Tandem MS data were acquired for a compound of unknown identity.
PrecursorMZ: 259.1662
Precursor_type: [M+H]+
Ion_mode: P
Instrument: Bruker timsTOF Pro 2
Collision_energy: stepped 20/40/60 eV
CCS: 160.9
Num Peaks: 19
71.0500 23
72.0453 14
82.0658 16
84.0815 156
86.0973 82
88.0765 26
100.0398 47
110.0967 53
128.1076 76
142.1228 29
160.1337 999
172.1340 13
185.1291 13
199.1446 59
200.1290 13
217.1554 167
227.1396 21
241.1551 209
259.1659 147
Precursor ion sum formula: C12H23N2O4+. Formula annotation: C12H22N2O4. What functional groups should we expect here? amide; methoxy; morpholine. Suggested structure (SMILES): COCC1CN(C(=O)CNC(C)=O)CC(C)(C)O1.
